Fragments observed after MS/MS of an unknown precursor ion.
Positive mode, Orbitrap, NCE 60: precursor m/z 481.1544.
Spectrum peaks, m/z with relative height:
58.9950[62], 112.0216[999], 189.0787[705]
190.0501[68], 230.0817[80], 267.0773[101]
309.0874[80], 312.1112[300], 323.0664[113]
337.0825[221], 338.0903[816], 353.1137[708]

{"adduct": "[M+H]+", "formula": "C24H24N4O5S", "smiles": "COc1cc(Oc2ccnc3cc(OC)c(OC)cc23)ccc1NC(=O)NC(C)c1nccs1"}
